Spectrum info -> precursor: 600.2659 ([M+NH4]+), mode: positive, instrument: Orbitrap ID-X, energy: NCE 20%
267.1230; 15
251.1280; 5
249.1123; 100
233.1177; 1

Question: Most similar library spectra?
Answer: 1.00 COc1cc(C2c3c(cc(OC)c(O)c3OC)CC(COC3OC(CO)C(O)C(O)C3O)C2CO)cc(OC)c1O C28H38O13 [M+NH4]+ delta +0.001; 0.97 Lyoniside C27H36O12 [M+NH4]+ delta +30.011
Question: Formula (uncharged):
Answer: C28H38O13
Question: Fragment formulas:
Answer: 267.1230 C14H19O5+; 251.1280 C14H19O4+; 249.1123 C14H17O4+
Question: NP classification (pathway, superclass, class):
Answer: Shikimates and Phenylpropanoids; Lignans; Arylnaphthalene and aryltetralin lignans
Question: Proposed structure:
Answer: COc1cc(C2c3c(cc(OC)c(O)c3OC)CC(CO)C2COC2OC(CO)C(O)C(O)C2O)cc(OC)c1O
Question: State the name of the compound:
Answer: (-)-Lyoniresinol 9'-O-glucoside
Question: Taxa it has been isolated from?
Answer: Acanthus ilicifolius, Cordiera sessilis and 3 more
